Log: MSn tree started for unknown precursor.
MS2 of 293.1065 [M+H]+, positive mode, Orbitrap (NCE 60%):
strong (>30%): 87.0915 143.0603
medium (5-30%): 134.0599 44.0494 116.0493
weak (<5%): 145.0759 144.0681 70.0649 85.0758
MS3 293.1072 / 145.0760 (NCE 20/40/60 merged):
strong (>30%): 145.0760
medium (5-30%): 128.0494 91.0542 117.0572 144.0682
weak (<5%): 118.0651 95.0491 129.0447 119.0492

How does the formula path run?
C13H17N4O2S+, minus C4H8N2O2S gives C9H9N2+
1. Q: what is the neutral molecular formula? C13H16N4O2S
2. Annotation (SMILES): C1CNCCN1S(=O)(=O)Nc1cccc2cccnc12
